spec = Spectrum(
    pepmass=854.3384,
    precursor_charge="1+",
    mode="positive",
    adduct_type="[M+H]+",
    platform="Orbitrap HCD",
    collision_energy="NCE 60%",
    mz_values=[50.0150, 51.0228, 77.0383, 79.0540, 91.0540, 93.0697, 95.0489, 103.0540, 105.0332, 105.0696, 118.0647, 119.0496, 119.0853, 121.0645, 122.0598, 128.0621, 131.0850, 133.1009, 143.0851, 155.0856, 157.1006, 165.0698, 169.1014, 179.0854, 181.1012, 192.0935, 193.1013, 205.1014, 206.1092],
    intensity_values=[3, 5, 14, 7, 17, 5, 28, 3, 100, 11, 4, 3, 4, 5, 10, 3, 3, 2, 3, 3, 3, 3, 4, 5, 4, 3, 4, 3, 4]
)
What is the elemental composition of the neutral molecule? C47H51NO14. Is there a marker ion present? 105.0332 = benzoyl, 91.0540 = benzyl/tropylium, 77.0383 = phenyl. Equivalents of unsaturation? 23. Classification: Lipids and lipid-like molecules > Prenol lipids > Diterpenoids. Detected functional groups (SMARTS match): ester; amide; ketone; alcohol; benzene ring. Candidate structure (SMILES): CC(=O)OC1C(=O)C2(C)C(O)CC3OCC3(OC(C)=O)C2C(OC(=O)c2ccccc2)C2(O)CC(OC(=O)C(O)C(NC(=O)c3ccccc3)c3ccccc3)C(C)=C1C2(C)C. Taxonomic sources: Taxus cuspidata, Taxus baccata, Taxus brevifolia, Taxus wallichiana and others.
